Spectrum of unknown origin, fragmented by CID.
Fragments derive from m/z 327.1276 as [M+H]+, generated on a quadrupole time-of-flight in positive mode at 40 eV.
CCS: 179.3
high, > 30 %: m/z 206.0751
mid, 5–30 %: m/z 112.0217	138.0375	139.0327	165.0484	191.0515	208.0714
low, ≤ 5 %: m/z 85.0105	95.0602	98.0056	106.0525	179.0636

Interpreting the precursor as [M+H]+ gives M = 327.1276 - 1.0073, i.e. 326.1203 Da.
There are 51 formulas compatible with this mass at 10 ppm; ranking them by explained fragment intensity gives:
C14H19FN4O2S -2.9 ppm, 98%
C17H18N4OS +0.6 ppm, 95%
C10H15FN10S +5.3 ppm, 95%
C9H20ClFN8S -0.3 ppm, 86%
Coverage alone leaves C17H18N4OS and C14H19FN4O2S tied. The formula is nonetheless C17H18N4OS (+0.6 ppm, RDBE 11).
Main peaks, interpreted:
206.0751 C10H12N3S+, loss of C7H7NO
139.0327 C6H7N2S+, loss of C11H12N2O
Substructures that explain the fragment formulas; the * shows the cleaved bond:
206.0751 *C(C)(C)c1nc(-c2cnn(C)c2)cs1
139.0327 *NC(C)(C)c1nc(*)cs1
Our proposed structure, Cn1cc(-c2csc(C(C)(C)NC(=O)c3ccccc3)n2)cn1, matches the formula C17H18N4OS.
